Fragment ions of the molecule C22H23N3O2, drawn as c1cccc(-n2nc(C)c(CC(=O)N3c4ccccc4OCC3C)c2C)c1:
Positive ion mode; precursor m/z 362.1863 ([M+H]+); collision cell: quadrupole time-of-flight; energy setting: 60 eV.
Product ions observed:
# strong [> 30 %]
185.1082, 144.0815
# medium [5–30 %]
130.0661, 143.0723, 168.0816, 170.0891, 128.0520, 171.0927, 118.0660, 169.0793, 115.0549, 167.0738
CCS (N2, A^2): 191.1
